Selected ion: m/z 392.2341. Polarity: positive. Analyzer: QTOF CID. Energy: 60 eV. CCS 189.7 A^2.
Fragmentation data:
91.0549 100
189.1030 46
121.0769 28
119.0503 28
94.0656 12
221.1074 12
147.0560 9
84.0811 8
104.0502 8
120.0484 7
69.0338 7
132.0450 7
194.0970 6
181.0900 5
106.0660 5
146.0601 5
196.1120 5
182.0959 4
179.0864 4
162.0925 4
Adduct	[M+H]+
Fragments	189.1030 C11H13N2O+, 121.0769 C7H9N2+, 91.0549 C7H7+
Diagnostic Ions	91.0549 = benzyl/tropylium, 84.0811 = tetrahydropyridinium (piperidine type)
Formula	C24H29N3O2
Rdbe	12
Smiles	O=C(NCc1cccc(NC(=O)C2CC2)c1)c1ccc(CN2CCCCC2)cc1
